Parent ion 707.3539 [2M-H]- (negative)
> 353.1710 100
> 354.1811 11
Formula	C18H22N6O2
Instrument	Bruker timsTOF Pro 2
Collision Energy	60 eV
Ccs	253.1
